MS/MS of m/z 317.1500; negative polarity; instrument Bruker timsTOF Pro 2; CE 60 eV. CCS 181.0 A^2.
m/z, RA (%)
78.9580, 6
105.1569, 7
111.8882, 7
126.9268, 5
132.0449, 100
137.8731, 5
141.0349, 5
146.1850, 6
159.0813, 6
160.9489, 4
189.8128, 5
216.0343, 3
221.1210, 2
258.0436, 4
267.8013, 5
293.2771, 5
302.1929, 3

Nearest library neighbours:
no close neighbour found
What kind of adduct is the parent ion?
[M-H]-
Neutral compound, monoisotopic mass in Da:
318.1580
Molecular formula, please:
C17H22N2O4
Fragment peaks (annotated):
159.0813 C11H11O-, 141.0349 C10H5O-, 132.0449 C8H6NO-
Rings/DBs:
8
Annotated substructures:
carboxylic acid, amide, benzene ring, piperidine
Identify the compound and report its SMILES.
CC(=O)Nc1ccc(CC(=O)N2CC(C(=O)O)CCC2C)cc1
